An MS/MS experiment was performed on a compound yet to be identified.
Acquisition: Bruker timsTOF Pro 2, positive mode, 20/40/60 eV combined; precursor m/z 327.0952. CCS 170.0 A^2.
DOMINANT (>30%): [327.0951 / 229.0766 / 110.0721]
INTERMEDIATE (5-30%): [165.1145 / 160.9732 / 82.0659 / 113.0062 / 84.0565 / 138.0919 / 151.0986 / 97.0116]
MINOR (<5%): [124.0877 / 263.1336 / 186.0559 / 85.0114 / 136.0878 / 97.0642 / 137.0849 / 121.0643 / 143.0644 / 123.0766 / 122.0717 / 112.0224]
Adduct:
[M+H]+
Monoisotopic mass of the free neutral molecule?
326.0871
How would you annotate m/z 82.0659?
C5H8N+
What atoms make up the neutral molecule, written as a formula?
C13H18N4O2S2
Functional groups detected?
sulfonamide; piperidine; thiophene
Give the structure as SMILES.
Cc1nc(C2CCN(S(=O)(=O)c3ccc(C)s3)CC2)n[nH]1
